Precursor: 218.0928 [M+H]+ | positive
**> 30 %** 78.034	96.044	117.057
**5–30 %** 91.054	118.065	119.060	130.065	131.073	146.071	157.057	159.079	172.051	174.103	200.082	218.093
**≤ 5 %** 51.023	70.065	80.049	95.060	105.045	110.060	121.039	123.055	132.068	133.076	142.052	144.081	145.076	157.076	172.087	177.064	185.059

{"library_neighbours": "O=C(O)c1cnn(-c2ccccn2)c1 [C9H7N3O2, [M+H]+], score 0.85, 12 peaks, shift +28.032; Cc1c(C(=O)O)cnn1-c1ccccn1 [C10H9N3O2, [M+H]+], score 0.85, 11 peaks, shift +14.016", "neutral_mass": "217.0851", "candidate_formulas": "C11H11N3O2 (+1.8 ppm), C6H14F3N3S (-2.4 ppm), C8H15ClF3N (+4.7 ppm); 4 CHNOPSFCl formulas within 5 ppm", "formula": "C11H11N3O2", "smiles": "CCc1c(C(=O)O)cnn1-c1ccccn1", "instrument": "Orbitrap ID-X", "collision_energy": "45% (normalized)"}
